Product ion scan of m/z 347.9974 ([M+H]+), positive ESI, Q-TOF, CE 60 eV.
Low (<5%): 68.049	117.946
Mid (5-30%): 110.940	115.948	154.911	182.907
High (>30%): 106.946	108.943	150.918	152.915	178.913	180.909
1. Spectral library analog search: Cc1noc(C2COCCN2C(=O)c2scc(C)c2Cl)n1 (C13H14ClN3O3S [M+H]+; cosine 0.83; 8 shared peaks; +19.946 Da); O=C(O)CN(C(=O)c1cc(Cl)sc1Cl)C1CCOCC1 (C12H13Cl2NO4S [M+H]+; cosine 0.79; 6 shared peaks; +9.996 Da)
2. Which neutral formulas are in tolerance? C12H11Cl2N3O3S (+0.9 ppm), C8HClF3N9O2 (+2.1 ppm), C10H9F4NO4S2 (-2.3 ppm), C8H9ClF2N3O6P (+4.5 ppm); 106 CHNOPSFCl formulas within 10 ppm
3. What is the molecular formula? C12H11Cl2N3O3S
4. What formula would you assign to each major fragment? 178.913 C5HCl2OS+, 150.918 C4HCl2S+, 115.948 C4HClS+
5. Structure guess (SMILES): Cc1noc(C2CC(O)CN2C(=O)c2cc(Cl)sc2Cl)n1
6. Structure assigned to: (3R,5R)-1-(2,5-dichlorothiophene-3-carbonyl)-5-(3-methyl-1,2,4-oxadiazol-5-yl)pyrrolidin-3-ol
